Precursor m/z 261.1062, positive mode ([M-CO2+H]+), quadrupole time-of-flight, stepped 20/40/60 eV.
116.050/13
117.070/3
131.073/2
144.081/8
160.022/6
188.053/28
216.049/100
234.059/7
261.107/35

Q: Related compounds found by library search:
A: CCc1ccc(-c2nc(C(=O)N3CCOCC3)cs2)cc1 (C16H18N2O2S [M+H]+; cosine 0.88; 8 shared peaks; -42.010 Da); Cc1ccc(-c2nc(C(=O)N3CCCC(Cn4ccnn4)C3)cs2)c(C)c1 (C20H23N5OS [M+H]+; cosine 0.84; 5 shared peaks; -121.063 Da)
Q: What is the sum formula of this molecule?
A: C15H16N2O3S
Q: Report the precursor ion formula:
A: C14H17N2OS+
Q: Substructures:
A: ester, amide, methoxy, benzene ring, thiazole
Q: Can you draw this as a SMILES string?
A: CCc1ccc(-c2nc(C(=O)NCC(=O)OC)cs2)cc1
Q: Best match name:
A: methyl 2-{[2-(4-ethylphenyl)-1,3-thiazol-4-yl]formamido}acetate
